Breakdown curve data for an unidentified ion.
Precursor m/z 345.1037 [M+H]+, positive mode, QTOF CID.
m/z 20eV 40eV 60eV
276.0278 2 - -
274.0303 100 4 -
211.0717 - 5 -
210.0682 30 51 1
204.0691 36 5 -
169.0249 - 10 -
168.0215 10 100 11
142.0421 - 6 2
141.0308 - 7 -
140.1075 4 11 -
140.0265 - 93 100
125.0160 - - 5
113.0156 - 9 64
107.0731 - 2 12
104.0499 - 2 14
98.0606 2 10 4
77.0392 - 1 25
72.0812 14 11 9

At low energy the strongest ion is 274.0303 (C11H13ClNO3S+), but at high energy 140.0265 (C7H7ClN+) outgrows it.
1. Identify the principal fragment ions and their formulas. 274.0303 C11H13ClNO3S+; 210.0682 C11H13ClNO+; 204.0691 C8H14NO3S+; 168.0215 C8H7ClNO+; 140.0265 C7H7ClN+; 113.0156 C6H6Cl+; 107.0731 C7H9N+; 104.0499 C7H6N+
2. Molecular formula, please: C15H21ClN2O3S
3. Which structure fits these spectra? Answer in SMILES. Cc1ccc(Cl)c(NC(=O)CCCS(=O)(=O)N2CCCC2)c1
4. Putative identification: N-(2-chloro-5-methylphenyl)-4-(pyrrolidine-1-sulfonyl)butanamide
